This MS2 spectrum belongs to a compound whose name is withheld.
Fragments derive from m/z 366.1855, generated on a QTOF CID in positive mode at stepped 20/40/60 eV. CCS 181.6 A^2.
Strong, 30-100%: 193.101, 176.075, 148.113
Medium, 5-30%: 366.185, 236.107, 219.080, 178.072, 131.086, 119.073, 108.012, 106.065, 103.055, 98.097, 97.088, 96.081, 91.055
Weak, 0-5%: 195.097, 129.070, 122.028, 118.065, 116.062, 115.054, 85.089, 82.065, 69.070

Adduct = [M+H]+
Formula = C18H27N3O3S
Name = 1-[(1-methanesulfonylpiperidin-4-yl)methyl]-3-[(1-phenylcyclopropyl)methyl]urea
Smiles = C(NC(=O)NCC1CCN(S(C)(=O)=O)CC1)C1(c2ccccc2)CC1
